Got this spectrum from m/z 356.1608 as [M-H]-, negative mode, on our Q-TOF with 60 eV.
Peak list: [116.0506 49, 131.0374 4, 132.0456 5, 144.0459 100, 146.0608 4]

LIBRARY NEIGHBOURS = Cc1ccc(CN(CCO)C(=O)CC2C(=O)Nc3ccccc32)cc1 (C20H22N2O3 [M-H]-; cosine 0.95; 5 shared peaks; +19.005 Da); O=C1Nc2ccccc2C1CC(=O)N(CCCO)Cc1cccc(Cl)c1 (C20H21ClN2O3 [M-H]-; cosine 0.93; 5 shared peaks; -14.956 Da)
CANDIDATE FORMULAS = C15H27F3NO3P (0.0 ppm), C19H23N3O4 (-2.2 ppm), C11H25ClFN7O3 (-3.0 ppm), C12H20F5N7 (-5.5 ppm); 54 CHNOPSFCl formulas within 10 ppm
FORMULA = C19H23N3O4
PRECURSOR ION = C19H22N3O4-
GROUPS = amide, lactam, benzene ring, pyrrolidine
NAME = (3aR,7aR)-N-methyl-2-[2-(2-oxo-2,3-dihydro-1H-indol-1-yl)acetyl]-octahydropyrano[3,4-c]pyrrole-7a-carboxamide
SMILES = CNC(=O)C12CCOCC1CN(C(=O)CN1C(=O)Cc3ccccc31)C2
